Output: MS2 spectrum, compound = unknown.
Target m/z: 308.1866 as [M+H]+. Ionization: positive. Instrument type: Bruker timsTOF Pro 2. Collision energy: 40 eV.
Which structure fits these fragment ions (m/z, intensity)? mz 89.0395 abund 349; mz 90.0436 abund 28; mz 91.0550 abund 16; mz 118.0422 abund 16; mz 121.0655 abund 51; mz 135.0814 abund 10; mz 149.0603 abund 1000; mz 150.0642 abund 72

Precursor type [M+H]+; M(neutral) = 308.1866 - 1.0073 = 307.1793 Da.
Mass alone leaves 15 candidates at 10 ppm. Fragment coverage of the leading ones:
C14H26FNO5 -0.6 ppm, 94%
C17H25NO4 +3.1 ppm, 94%
C10H22FN7O3 +8.2 ppm, 95%
Result: C17H25NO4 (+3.1 ppm, RDBE 6). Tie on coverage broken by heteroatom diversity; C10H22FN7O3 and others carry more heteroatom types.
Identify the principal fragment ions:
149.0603 C9H9O2+, loss of C8H17NO2
121.0655 C8H9O+, loss of C9H17NO3
89.0395 C7H5+, loss of C10H21NO4
Product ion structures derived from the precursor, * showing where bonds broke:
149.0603 *C(=O)c1ccc(COC)cc1
121.0655 *c1ccc(COC)cc1
89.0395 *Cc1ccc(*)cc1
The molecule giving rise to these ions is COCc1ccc(C(=O)N2CC(COC)OC(C)(C)C2)cc1 (C17H25NO4).
